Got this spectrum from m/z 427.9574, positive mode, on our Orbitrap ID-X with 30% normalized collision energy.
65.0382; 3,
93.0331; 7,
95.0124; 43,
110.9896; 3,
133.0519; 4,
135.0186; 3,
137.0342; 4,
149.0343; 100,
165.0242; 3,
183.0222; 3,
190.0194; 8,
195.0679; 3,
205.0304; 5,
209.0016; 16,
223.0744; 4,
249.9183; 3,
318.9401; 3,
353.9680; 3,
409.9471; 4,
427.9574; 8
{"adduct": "[M+H]+", "formula": "C14H10IN3O3S", "smiles": "o1cccc1-c1nnc(SCC(=O)Nc2ccc(I)cc2)o1"}
